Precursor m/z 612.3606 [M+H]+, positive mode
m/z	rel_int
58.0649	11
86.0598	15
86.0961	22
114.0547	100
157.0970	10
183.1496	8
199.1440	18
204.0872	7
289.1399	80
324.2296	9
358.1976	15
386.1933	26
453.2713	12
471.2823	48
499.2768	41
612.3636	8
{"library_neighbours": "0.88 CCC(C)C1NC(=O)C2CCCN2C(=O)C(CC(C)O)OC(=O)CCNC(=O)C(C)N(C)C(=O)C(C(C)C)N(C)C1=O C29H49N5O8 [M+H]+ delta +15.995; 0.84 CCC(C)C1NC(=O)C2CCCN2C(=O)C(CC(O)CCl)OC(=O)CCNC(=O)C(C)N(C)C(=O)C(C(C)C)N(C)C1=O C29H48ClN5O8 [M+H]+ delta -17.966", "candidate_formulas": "C32H52Cl2FN5O (0.0 ppm), C29H49N5O9 (+0.5 ppm), C30H59ClNO5PS (-1.1 ppm), C38H49N3O2S (-2.0 ppm), C27H55Cl2N7O2S (+3.0 ppm); 143 CHNOPSFCl formulas within 5 ppm", "formula": "C29H49N5O9", "fragments": "86.0961 C5H12N+", "diagnostic_ions": "86.0961 = leucine/isoleucine immonium", "groups": "lactone, lactam, alcohol, pyrrolidine", "smiles": "CCC(C)C1NC(=O)C2CCCN2C(=O)C(CC(O)CO)OC(=O)CCNC(=O)C(C)N(C)C(=O)C(C(C)C)N(C)C1=O", "name": "Destruxin Ed1", "reported_from": "Metarhizium anisopliae", "instrument": "Orbitrap ID-X", "collision_energy": "NCE 30"}
